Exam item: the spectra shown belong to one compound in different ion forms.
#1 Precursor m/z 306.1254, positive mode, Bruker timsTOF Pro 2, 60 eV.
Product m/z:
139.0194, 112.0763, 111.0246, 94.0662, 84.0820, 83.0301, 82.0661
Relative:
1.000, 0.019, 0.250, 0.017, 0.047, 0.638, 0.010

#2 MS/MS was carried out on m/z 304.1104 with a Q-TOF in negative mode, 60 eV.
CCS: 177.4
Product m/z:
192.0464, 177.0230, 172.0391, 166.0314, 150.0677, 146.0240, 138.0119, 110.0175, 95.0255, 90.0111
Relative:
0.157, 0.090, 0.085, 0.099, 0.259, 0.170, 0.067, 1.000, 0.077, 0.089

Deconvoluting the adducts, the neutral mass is 305.1181 from 306.1254 as [M+H]+; 305.1177 from 304.1104 as [M-H]-.
- What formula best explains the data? C15H16FN3O3
- Top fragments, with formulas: from the [M+H]+ precursor, 139.0194 C7H4FO2+, 111.0246 C6H4FO+, 84.0820 C5H10N+, 83.0301 C5H4F+
- Structure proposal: Cc1noc(C2CCN(C(=O)c3ccc(O)cc3F)CC2)n1
